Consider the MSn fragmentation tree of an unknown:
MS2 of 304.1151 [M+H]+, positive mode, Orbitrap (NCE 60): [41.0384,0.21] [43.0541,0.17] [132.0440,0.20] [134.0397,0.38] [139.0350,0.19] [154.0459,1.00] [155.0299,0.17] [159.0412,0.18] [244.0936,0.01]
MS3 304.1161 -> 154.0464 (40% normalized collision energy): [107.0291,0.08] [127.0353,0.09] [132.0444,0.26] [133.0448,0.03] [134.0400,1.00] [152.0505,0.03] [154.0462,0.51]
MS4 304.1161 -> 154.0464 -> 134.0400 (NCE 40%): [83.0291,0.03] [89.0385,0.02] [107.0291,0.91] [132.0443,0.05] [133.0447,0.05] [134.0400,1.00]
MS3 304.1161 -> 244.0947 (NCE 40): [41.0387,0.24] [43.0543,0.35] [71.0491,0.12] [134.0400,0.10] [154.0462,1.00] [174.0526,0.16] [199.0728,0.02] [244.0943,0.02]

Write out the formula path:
C14H17F3NO3+ -(C2H4O2)-> C12H13F3NO+
1. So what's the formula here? C14H16F3NO3
2. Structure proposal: COC(C(=O)NC1CC(O)C1)c1ccccc1C(F)(F)F
